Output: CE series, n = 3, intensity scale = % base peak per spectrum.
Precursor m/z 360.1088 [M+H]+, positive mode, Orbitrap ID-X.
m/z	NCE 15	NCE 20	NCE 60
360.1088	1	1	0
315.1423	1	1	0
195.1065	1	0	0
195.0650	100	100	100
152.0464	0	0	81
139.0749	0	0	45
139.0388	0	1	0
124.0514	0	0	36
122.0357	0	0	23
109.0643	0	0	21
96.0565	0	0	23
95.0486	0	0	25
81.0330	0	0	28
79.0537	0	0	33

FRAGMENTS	195.0650 C10H11O4+; 152.0464 C8H8O3+; 139.0749 C8H11O2+; 124.0514 C7H8O2+; 122.0357 C7H6O2+; 109.0643 C7H9O+
FORMULA	C18H17NO7
SMILES	COc1cc(C(=O)OCc2cc(-c3ccco3)on2)cc(OC)c1OC
